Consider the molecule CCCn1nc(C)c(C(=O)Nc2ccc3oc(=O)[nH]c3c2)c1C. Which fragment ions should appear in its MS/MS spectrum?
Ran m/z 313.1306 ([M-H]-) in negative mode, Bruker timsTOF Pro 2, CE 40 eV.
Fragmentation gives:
30-100%: m/z 148.0278 [C7H4N2O2-]; 149.0357 [C7H5N2O2-]; 175.0151 [C8H3N2O3-]; 313.1314 [C16H17N4O3-]
5-30%: m/z 271.0837 [C13H11N4O3-]
0-5%: m/z 95.0615 [C5H7N2-]; 121.0405 [C6H5N2O-]; 285.1366 [C15H17N4O2-]
